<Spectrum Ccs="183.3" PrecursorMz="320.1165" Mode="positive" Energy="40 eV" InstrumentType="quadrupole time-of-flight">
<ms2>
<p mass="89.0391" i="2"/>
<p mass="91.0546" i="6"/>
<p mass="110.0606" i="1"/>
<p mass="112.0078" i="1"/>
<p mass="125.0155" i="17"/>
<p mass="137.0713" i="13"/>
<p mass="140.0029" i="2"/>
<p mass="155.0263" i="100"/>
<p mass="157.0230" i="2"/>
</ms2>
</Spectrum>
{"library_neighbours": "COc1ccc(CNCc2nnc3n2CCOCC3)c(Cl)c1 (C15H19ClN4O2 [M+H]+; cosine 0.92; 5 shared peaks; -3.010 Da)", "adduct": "[M+H]+", "formula": "C16H18ClN3O2", "smiles": "COc1ccc(Cl)c(Cn2cnc3c(c2=O)CCNCC3)c1"}
